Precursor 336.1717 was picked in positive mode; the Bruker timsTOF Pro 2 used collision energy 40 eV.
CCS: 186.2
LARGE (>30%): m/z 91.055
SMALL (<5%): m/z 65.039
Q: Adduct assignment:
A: [M+H]+
Q: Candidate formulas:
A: C10H22FN9OS (-2.3 ppm), C20H21N3O2 (+3.1 ppm), C15H19F2N7 (-7.7 ppm), C10H25N9S2 (-9.0 ppm); 35 CHNOPSFCl formulas within 10 ppm
Q: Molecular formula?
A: C20H21N3O2
Q: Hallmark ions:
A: 91.055 = benzyl/tropylium
Q: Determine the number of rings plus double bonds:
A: 12
Q: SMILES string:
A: N#CC1(C(=O)Nc2cccn(Cc3ccccc3)c2=O)CCCCC1
Q: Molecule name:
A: N-(1-benzyl-2-oxo-1,2-dihydropyridin-3-yl)-1-cyanocyclohexane-1-carboxamide
